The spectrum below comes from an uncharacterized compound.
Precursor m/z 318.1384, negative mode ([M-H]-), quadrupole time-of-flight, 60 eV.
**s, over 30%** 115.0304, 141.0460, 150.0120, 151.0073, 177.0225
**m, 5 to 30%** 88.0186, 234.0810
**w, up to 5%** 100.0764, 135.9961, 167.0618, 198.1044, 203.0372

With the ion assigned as [M-H]-, the free molecule has mass 318.1384 + 1.0073 = 319.1457.
Taking C17H22ClN3O from the 33 candidates at 10 ppm (+1.7 ppm error, RDBE 8).
MS2 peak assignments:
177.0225 C9H6ClN2-, loss of C8H15NO
151.0073 C7H4ClN2-, loss of C10H17NO
150.0120 C8H5ClN-, loss of C9H16N2O
141.0460 C9H5N2-, loss of C8H16ClNO
115.0304 C7H3N2-, loss of C10H18ClNO
Likely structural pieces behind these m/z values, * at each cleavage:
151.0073 *Nc1ccc(C#N)c(Cl)c1
115.0304 *Nc1ccc(C#N)c(*)c1
The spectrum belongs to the C17H22ClN3O compound CC(C)CC(=O)N1CCC(Nc2ccc(C#N)c(Cl)c2)CC1.
